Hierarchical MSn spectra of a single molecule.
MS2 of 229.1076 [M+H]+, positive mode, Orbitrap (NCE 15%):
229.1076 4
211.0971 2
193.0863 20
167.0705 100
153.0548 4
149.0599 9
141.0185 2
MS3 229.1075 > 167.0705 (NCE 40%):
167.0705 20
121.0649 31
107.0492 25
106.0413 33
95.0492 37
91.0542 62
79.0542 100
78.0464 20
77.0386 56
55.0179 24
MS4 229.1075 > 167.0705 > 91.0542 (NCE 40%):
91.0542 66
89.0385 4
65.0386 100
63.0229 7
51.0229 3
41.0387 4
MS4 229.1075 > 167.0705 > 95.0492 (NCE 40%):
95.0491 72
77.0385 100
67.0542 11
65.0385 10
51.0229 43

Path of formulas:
C11H17O5+ -(C2H6O2)-> C9H11O3+ -(C3H4O2)-> C6H7O+
Formula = C11H16O5
Np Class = Polyketides > Cyclic polyketides
Smiles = c1(OC)cc(=O)oc(C(C)C(C)O)c1CO
Name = (7S,8R)-(-)-Chlamydospordiol
